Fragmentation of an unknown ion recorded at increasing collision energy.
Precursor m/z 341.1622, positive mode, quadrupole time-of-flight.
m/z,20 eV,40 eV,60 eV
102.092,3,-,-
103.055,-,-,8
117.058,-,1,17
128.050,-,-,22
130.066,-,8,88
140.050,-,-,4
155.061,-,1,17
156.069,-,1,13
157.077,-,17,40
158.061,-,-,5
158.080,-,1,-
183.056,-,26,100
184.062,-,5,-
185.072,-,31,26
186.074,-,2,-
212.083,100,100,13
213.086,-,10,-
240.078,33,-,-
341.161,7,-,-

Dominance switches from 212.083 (C12H10N3O+) to 183.056 (C11H7N2O+) across the collision energy range.
Question: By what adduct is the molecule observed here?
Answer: [M+H]+
Question: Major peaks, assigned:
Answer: 240.078 C13H10N3O2+; 212.083 C12H10N3O+; 185.072 C11H9N2O+; 183.056 C11H7N2O+; 157.077 C10H9N2+; 156.069 C10H8N2+; 155.061 C10H7N2+; 128.050 C9H6N+
Question: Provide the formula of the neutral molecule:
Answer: C18H20N4O3
Question: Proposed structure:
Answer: c1cccc(-n2ncc3c2CN(CC(=O)N2CCC2COC)C3=O)c1
Question: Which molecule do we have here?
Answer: 5-{2-[2-(methoxymethyl)azetidin-1-yl]-2-oxoethyl}-1-phenyl-1H,4H,5H,6H-pyrrolo[3,4-c]pyrazol-4-one
